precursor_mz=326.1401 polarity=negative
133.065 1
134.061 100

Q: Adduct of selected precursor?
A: [M-H]-
Q: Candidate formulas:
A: C19H21NO4 (+1.0 ppm), C12H21N7O2S (-1.1 ppm), C12H26FN3O2S2 (+7.1 ppm), C16H25NO4S (-9.3 ppm); 40 CHNOPSFCl formulas within 10 ppm
Q: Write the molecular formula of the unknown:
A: C19H21NO4
Q: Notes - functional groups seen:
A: carboxylic acid; amide; methoxy; benzene ring
Q: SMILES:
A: OC(=O)CC(C)(NC(=O)c1cccc(C)c1)c1cccc(OC)c1
Q: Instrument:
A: Bruker timsTOF Pro 2
Q: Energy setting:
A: 40 eV
Q: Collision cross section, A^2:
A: 184.2
